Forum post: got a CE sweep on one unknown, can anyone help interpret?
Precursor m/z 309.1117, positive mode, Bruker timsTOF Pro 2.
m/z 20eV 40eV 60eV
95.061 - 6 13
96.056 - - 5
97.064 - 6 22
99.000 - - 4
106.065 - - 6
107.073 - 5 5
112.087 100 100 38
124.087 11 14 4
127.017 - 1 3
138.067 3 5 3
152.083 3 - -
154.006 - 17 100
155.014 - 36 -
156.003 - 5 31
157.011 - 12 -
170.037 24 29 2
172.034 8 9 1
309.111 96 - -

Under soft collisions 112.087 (C5H10N3+) leads; under hard collisions 154.006 (C7H5ClNO+) leads.
What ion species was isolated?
[M+H]+
Formula:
C14H17ClN4O2
SMILES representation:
COc1c(Cl)cccc1NCC(=O)Nc1cc(C)nn1C
